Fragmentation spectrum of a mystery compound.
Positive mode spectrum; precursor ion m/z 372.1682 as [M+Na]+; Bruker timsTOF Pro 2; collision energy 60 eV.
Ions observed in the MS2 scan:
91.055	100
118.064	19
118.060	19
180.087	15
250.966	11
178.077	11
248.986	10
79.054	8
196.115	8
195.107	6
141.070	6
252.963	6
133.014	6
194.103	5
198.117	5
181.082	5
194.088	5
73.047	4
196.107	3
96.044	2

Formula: C21H23N3O2
What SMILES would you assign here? c1ccc(Cc2ccccc2NCc2noc(C3CCOCC3)n2)cc1
So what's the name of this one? 2-benzyl-N-{[5-(oxan-4-yl)-1,2,4-oxadiazol-3-yl]methyl}aniline
